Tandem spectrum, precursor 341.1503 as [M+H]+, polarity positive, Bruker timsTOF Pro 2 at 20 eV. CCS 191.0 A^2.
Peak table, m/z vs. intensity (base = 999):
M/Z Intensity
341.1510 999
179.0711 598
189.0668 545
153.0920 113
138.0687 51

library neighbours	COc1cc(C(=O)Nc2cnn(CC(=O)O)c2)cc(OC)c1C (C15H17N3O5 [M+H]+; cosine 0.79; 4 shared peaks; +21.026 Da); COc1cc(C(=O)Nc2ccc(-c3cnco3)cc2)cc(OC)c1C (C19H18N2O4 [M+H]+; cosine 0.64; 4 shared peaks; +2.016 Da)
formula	C19H20N2O4
precursor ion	C19H21N2O4+
smiles	c1(OC)cc(C(=O)Nc2ccc3c(c2)C(=O)NCC3)c(C)cc1OC
